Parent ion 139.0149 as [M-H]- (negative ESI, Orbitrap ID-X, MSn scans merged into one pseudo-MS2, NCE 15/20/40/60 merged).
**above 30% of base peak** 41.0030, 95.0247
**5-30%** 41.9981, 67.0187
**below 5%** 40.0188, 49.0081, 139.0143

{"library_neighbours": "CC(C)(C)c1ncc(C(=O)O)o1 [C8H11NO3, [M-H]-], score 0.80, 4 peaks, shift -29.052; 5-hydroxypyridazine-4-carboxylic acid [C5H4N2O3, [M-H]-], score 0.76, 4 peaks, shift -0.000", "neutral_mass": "140.0222", "candidate_formulas": "C5H4N2O3 (-0.1 ppm), C3H6F2N2S (+1.4 ppm)", "formula": "C5H4N2O3", "diagnostic_ions": "41.9981 = cyanate", "name": "6-hydroxypyridazine-3-carboxylic acid", "smiles": "OC(=O)c1ccc(=O)[nH]n1"}
